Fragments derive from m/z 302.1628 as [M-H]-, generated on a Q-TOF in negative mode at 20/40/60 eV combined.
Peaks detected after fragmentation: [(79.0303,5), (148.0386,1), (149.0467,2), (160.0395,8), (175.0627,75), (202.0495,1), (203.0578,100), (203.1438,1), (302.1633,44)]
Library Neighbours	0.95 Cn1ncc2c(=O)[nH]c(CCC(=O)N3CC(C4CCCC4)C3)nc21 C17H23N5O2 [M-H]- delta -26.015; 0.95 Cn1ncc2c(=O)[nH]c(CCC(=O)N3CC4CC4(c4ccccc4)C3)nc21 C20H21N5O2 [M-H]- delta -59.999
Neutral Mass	303.1695
Candidate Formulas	C15H21N5O2 (+1.8 ppm), C12H25ClF3N3 (+3.8 ppm), C10H21F4N5O (+6.1 ppm); 14 CHNOPSFCl formulas within 10 ppm
Formula	C15H21N5O2
Fragments	203.0578 C9H7N4O2-, 175.0627 C8H7N4O-
Smiles	CCN(C(=O)CCc1nc2c(cnn2C)c(=O)[nH]1)C1CCC1
